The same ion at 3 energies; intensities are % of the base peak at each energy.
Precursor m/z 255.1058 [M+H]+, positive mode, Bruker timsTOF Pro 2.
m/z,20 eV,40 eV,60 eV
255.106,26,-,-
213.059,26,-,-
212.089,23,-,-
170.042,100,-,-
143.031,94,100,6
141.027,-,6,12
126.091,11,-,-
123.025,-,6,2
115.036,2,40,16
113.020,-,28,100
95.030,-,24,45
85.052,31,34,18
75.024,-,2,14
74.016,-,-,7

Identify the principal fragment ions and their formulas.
213.059 C8H7F2N4O+; 143.031 C7H5F2O+; 115.036 C6H5F2+; 113.020 C6H3F2+; 95.030 C6H4F+; 85.052 C2H5N4+
Assigned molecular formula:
C11H12F2N4O
Putative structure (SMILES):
CCCn1nnnc1COc1cc(F)ccc1F
